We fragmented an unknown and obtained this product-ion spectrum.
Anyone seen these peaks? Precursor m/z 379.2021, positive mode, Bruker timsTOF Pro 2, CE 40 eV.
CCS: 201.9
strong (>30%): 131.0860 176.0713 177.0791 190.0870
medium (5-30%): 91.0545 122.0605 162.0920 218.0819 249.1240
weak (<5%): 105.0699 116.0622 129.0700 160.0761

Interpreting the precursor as [M+H]+ gives M = 379.2021 - 1.0073, i.e. 378.1948 Da.
Mass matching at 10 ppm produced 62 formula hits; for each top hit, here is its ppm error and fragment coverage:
C23H26N2O3 +1.3 ppm, 100%
C20H27FN2O4 -1.8 ppm, 100%
C18H27ClN6O +3.5 ppm, 96%
C17H27N6O2P +4.0 ppm, 93%
Tied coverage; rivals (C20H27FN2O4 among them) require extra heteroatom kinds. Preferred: C23H26N2O3, +1.3 ppm, RDBE 12.
Key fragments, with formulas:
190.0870 C11H12NO2+, loss of C12H15NO
177.0791 C10H11NO2+, loss of C13H16NO
176.0713 C10H10NO2+, loss of C13H17NO
131.0860 C10H11+, loss of C13H16N2O3
122.0605 C7H8NO+, loss of C16H19NO2
Annotation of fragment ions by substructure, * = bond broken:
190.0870 *COc1ccc(N2CCCC2=O)cc1
177.0791 *Oc1ccc(N2CCCC2=O)cc1
176.0713 *Oc1ccc(N2CCCC2=O)cc1
131.0860 *C1CCCc2ccccc21
Output: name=N-methyl-2-[4-(2-oxopyrrolidin-1-yl)phenoxy]-N-(1,2,3,4-tetrahydronaphthalen-1-yl)acetamide; formula=C23H26N2O3; smiles=O=C1CCCN1c1ccc(OCC(=O)N(C)C2CCCc3ccccc32)cc1
